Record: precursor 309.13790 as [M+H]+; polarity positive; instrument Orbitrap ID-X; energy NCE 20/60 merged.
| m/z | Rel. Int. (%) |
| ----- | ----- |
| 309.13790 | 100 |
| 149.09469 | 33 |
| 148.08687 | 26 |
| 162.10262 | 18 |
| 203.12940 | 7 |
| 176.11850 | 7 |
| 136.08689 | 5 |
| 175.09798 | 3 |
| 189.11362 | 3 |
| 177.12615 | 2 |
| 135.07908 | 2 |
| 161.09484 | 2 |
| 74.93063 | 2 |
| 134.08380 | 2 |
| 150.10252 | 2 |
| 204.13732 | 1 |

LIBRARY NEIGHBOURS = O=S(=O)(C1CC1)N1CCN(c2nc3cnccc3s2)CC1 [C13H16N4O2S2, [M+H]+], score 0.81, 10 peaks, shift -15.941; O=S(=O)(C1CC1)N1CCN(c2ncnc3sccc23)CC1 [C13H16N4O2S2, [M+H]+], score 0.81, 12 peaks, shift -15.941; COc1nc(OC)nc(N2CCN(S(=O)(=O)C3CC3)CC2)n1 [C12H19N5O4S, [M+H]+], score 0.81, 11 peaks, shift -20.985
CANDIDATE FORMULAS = C14H20N4O2S (-0.2 ppm), C15H26Cl2O2 (-1.2 ppm), C12H22FN2O4P (+1.6 ppm); 16 CHNOPSFCl formulas within 5 ppm
FORMULA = C14H20N4O2S
SMILES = C1CC1S(=O)(=O)N1CCN(c2ncnc3c2CCC3)CC1
